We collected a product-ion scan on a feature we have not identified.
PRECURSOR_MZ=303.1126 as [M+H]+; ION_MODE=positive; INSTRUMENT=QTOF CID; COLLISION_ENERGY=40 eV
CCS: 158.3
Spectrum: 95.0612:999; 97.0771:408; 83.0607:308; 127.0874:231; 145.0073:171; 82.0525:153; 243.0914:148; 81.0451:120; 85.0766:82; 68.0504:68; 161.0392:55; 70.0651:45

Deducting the [M+H]+ adduct from the precursor gives 303.1126 - 1.0073 = 302.1053 Da.
Formula: C11H18N4O4S, +1.5 ppm, RDBE 5 (one of 53 candidates at 10 ppm).
Consistent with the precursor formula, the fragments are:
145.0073 C4H5N2O2S+, loss of C7H14N2O2
127.0874 C6H11N2O+, loss of C5H8N2O3S
97.0771 C5H9N2+, loss of C6H10N2O4S
95.0612 C5H7N2+, loss of C6H12N2O4S
83.0607 C4H7N2+, loss of C7H12N2O4S
Parts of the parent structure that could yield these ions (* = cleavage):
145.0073 *S(=O)(=O)c1cn(C)cn1
127.0874 *CC(=O)N1CCN(*)CC1
83.0607 *c1cn(C)cn1
Result: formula C11H18N4O4S, SMILES COCC(=O)N1CCN(S(=O)(=O)c2cn(C)cn2)CC1
